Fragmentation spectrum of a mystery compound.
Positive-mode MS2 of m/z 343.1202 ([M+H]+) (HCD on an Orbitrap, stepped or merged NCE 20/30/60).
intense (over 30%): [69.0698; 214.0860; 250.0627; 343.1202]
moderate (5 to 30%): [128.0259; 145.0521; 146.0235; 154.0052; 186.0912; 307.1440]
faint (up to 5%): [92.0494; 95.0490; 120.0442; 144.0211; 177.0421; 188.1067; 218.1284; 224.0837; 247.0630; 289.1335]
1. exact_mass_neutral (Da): 342.1135
2. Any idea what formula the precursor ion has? C19H20ClN2O2+
3. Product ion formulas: 307.1440 C19H19N2O2+; 250.0627 C13H13ClNO2+; 214.0860 C13H12NO2+; 186.0912 C12H12NO+; 154.0052 C7H5ClNO+; 146.0235 C8H4NO2+; 128.0259 C6H7ClN+; 69.0698 C5H9+
4. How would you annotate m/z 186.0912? C12H12NO+
5. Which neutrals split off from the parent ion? ClH (hydrogen chloride) to 307.1440
6. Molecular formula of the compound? C19H19ClN2O2
7. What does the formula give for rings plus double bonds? 11
8. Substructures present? amide, benzene ring, aryl chloride
9. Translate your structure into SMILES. O=C(Nc1ccccc1)c1ccc(Cl)c(NC(=O)C2CCCC2)c1
